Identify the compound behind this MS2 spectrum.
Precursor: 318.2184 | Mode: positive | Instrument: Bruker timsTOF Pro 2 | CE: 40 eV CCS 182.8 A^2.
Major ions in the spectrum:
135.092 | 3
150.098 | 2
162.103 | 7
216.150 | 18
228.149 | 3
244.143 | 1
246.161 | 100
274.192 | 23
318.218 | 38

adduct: [M+H]+
neutral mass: 317.2103
precursor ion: C18H28N3O2+
fragments: 274.192 C16H24N3O+; 246.161 C14H20N3O+; 216.150 C13H18N3+; 162.103 C9H12N3+
formula: C18H27N3O2
rdbe: 7
groups: alcohol; piperidine; pyrimidine
smiles: CCOC1CC(O)C12CCN(c1cc(C)nc(C3CC3)n1)CC2
